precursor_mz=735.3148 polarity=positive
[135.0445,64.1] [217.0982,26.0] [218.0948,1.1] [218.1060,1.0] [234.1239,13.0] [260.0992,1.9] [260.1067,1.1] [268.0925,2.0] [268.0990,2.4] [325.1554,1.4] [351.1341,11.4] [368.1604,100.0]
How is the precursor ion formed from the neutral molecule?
[2M+H]+
Which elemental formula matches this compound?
C20H21N3O4
What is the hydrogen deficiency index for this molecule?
12
Resolved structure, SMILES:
Cc1ccc(O)c(C(=O)NCc2ccc(C(=O)N3CCNC(=O)C3)cc2)c1
Which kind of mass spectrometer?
Bruker timsTOF Pro 2
Energy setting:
40 eV
Collision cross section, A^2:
247.0
